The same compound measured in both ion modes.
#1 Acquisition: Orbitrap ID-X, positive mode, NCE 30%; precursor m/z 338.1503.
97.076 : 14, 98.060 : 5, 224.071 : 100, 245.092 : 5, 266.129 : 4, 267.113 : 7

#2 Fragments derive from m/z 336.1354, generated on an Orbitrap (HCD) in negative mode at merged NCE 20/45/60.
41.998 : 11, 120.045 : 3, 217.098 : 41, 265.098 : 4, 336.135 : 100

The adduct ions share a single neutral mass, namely 337.1430 from 338.1503 as [M+H]+, 337.1427 from 336.1354 as [M-H]-.
- Provide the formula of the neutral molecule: C19H19N3O3
- MS2 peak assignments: from the [M+H]+ precursor, 267.113 C16H15N2O2+; 245.092 C13H13N2O3+; 224.071 C14H10NO2+; 98.060 C5H8NO+; 97.076 C5H9N2+
- SMILES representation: O=C1CCN(C(=O)c2ccc(C(=O)Nc3ccccc3)cc2)CCN1
